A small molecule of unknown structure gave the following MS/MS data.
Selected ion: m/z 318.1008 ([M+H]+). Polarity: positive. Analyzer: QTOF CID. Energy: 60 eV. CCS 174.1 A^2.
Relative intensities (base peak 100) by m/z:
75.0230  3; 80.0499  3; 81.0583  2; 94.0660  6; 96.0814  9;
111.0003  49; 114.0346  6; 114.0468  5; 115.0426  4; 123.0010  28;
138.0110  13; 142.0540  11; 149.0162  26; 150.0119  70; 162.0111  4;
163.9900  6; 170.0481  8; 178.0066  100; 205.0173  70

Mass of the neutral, [M+H]+ basis: 318.1008 - 1.0073 = 317.0935 Da
Only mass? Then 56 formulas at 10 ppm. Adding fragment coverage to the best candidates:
C16H16ClN3O2 +1.3 ppm, 100%
C15H16N3O3P +1.9 ppm, 100%
C14H12FN5O3 +3.5 ppm, 100%
C11H17Cl2N7 +4.0 ppm, 92%
C9H13ClFN9O +6.2 ppm, 99%
Although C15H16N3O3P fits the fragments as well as C16H16ClN3O2 does, the formula is C16H16ClN3O2 (+1.3 ppm, RDBE 10).
Going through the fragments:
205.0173 C10H6ClN2O+, loss of C6H11NO
162.0111 C9H5ClN+, loss of C7H12N2O2
111.0003 C6H4Cl+, loss of C10H13N3O2
96.0814 C6H10N+, loss of C10H7ClN2O2
94.0660 C6H8N+, loss of C10H9ClN2O2
80.0499 C5H6N+, loss of C11H11ClN2O2
Likely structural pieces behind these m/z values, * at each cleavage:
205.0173 *C(=O)c1c[nH]nc1-c1cccc(Cl)c1
111.0003 *c1cccc(Cl)c1
96.0814 *C1CN(*)CC12CC2
94.0660 *C1CN(*)CC12CC2
Answer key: 5-[3-(3-chlorophenyl)-1H-pyrazole-4-carbonyl]-5-azaspiro[2.4]heptan-7-ol (C16H16ClN3O2); SMILES n1[nH]cc(C(=O)N2CC(O)C3(CC3)C2)c1-c1cccc(Cl)c1
